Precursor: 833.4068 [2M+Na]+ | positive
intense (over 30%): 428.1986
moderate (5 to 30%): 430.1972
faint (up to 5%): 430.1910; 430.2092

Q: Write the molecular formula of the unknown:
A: C21H31N3O3S
Q: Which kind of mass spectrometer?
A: Bruker timsTOF Pro 2
Q: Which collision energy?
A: 40 eV
Q: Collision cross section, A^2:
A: 290.8
